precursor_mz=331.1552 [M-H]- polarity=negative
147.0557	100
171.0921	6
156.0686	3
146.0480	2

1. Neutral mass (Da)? 332.1637
2. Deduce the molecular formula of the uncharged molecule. C20H20N4O
3. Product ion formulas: 171.0921 C11H11N2-; 147.0557 C8H7N2O-
4. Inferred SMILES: o1c(N2CCC(c3nc4ccccc4[nH]3)CC2)nc2cc(C)ccc12
5. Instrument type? Orbitrap ID-X
6. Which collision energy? NCE 60
